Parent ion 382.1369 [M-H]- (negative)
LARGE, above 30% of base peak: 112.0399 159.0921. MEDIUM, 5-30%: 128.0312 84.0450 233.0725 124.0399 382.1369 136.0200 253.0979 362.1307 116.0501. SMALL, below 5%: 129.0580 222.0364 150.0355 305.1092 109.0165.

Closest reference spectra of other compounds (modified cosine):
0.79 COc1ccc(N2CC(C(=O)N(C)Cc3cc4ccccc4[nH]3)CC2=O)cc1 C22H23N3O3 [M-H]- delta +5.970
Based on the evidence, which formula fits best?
C21H19F2N3O2
Looking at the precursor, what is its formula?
C21H18F2N3O2-
Structure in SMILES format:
CN(Cc1cc2ccccc2[nH]1)C(=O)C1CC(=O)N(c2c(F)cccc2F)C1
Which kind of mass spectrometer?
Orbitrap ID-X
Which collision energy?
NCE 20/30/60 merged
